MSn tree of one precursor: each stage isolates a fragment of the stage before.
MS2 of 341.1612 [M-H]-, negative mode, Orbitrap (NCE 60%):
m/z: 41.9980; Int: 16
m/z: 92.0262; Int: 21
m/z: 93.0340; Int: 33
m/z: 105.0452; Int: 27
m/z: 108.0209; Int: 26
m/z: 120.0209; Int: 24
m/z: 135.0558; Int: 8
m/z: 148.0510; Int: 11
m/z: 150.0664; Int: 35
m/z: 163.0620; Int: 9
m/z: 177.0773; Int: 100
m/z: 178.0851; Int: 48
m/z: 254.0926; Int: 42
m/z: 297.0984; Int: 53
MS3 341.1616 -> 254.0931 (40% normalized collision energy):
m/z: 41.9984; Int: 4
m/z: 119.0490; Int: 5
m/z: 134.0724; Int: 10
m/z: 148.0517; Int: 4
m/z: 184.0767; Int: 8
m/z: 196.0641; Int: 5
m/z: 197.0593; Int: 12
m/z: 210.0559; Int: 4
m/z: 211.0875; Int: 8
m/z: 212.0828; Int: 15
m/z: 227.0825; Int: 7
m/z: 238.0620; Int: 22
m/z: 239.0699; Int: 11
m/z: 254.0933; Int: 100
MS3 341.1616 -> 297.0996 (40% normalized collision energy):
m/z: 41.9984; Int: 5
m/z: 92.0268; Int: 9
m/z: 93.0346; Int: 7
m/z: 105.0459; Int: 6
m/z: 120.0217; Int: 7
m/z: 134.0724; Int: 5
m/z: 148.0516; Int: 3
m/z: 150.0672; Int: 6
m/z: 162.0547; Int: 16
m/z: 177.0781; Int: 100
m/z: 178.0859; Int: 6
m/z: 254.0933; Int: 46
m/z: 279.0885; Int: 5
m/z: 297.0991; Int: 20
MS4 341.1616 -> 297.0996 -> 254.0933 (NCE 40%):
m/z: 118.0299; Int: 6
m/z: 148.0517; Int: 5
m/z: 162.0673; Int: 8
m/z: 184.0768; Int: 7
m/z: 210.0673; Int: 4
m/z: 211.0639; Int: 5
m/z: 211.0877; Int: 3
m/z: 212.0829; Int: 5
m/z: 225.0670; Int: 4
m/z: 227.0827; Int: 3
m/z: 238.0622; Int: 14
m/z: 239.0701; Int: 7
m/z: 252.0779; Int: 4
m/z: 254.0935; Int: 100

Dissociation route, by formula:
C18H21N4O3- -(C4H9NO)-> C14H12N3O2-
C18H21N4O3- -(C3H8)-> C15H13N4O3- -(CHNO)-> C14H12N3O2-
Question: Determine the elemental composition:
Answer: C18H22N4O3
Question: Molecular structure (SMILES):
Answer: CC(C)Oc1ccc(C(=O)Nc2nn(C)c3c2C(C)CC(=O)N3)cc1
